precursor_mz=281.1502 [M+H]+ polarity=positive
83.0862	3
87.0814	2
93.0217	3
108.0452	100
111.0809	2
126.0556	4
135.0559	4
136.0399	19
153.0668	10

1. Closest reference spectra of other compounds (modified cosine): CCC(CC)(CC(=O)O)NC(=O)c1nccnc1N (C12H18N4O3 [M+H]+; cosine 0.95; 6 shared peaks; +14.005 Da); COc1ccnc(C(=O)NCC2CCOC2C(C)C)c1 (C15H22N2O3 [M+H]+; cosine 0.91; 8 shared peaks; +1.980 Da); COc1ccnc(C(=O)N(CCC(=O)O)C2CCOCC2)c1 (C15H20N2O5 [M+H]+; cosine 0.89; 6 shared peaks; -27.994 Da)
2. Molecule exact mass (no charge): 280.1423
3. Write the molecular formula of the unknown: C14H20N2O4
4. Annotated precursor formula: C14H21N2O4+
5. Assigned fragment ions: 153.0668 C7H9N2O2+, 136.0399 C7H6NO2+, 135.0559 C7H7N2O+, 126.0556 C6H8NO2+, 108.0452 C6H6NO+, 83.0862 C6H11+
6. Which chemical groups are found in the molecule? carboxylic acid, amide, methoxy, pyridine
7. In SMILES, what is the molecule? COc1ccnc(C(=O)NC(C)(CC(=O)O)C(C)C)c1
8. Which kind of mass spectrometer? Bruker timsTOF Pro 2
9. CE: 40 eV
10. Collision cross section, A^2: 164.0
